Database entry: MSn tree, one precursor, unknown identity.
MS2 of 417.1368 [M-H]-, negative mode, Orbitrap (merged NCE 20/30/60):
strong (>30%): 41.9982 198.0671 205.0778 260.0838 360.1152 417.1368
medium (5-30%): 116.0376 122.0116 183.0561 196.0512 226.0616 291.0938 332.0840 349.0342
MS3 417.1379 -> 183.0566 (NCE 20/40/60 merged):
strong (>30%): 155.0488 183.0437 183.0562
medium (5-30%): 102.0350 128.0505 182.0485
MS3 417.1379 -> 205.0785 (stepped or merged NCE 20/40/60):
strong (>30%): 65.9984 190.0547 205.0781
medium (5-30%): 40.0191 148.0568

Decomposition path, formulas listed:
C23H18FN4O3- -(C12H11FN2O2)-> C11H7N2O-
C23H18FN4O3- -(C12H8N2O2)-> C11H10FN2O-
FORMULA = C23H19FN4O3
SMILES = o1nc(-c2cccc(C(=O)NCC#C)c2)nc1C1CC(=O)N(C)C1c1ccc(F)cc1
